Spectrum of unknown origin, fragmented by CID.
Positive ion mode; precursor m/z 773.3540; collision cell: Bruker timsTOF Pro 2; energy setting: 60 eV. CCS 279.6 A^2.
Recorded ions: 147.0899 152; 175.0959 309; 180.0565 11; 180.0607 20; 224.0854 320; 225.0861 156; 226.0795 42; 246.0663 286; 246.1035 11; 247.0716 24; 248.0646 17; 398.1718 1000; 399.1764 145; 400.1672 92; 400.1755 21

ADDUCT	[2M+Na]+
NEUTRAL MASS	375.1826
FRAGMENTS	398.1718 C19H26ClN5NaO+; 175.0959 C7H12N4Na+
FORMULA	C19H26ClN5O
SMILES	CC(c1nnnn1C1CCCCC1)N1CCOC(c2ccccc2Cl)C1
